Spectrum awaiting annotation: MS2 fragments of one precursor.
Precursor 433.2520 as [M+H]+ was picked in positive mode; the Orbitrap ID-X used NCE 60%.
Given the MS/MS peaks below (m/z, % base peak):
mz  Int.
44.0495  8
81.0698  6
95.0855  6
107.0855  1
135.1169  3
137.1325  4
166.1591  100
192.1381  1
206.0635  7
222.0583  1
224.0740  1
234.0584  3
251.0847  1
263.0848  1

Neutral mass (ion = [M+H]+): 433.2520 - 1.0073 = 432.2447 Da.
Accurate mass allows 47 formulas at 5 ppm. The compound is C24H36N2O3S (+0.1 ppm, 8 rings plus double bonds).
Fragment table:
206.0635 C11H12NOS+, loss of C13H25NO2
166.1591 C11H20N+, loss of C13H17NO3S
137.1325 C10H17+, loss of C14H20N2O3S
95.0855 C7H11+, loss of C17H26N2O3S
81.0698 C6H9+, loss of C18H28N2O3S
44.0495 C2H6N+, loss of C22H31NO3S
Matched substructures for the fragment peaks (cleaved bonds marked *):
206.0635 *CC(=O)Nc1sc2c(c1*)CCC(C)C2
166.1591 *CN1CC2(C)CC1CC(C)(C)C2
137.1325 *CC1(C)CC(*)CC(C)(C)C1
These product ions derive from CCOC(=O)c1c(NC(=O)CN2CC3(C)CC2CC(C)(C)C3)sc2c1CCC(C)C2, molecular formula C24H36N2O3S.
